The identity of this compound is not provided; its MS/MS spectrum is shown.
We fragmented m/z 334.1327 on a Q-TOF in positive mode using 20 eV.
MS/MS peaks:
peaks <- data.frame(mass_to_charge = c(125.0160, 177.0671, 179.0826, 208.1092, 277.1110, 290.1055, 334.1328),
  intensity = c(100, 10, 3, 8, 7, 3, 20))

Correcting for [M+H]+, the parent compound comes out at 334.1327 - 1.0073 = 333.1254 Da.
There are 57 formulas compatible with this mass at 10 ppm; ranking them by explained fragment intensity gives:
C10H20ClN9S +1.0 ppm, 100%
C15H19N5O2S -1.6 ppm, 100%
C17H20ClN3O2 +3.1 ppm, 100%
C12H21Cl2N7 +5.6 ppm, 100%
Tie-break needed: C17H20ClN3O2 = C12H21Cl2N7 on fragment coverage. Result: C17H20ClN3O2 (+3.1 ppm, RDBE 9).
Taking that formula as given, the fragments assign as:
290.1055 C15H17ClN3O+, loss of C2H4O
125.0160 C7H6Cl+, loss of C10H15N3O2; chlorobenzyl
Assign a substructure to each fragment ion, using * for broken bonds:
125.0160 *Cc1ccc(Cl)cc1
Compound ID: rac-(5R,7S)-N-[(4-chlorophenyl)methyl]-N,5,7-trimethyl-1H,4H,5H,7H-pyrano[3,4-c]pyrazole-3-carboxamide; molecular formula C17H20ClN3O2; SMILES CC1Cc2c(C(=O)N(C)Cc3ccc(Cl)cc3)n[nH]c2C(C)O1
